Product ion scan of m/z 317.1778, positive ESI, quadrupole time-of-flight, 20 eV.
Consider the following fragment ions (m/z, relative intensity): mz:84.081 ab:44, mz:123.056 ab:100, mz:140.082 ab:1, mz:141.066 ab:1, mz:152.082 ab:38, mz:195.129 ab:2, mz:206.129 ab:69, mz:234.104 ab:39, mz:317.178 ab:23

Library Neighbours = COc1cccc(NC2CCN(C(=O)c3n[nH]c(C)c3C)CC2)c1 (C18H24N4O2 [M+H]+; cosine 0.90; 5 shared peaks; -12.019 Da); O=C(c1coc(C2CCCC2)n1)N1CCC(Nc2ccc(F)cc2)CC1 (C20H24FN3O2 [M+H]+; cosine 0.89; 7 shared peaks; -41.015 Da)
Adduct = [M+H]+
Formula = C17H21FN4O
Rdbe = 9
Smiles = Cc1[nH]nc(C(=O)N2CCC(Nc3ccc(F)cc3)CC2)c1C
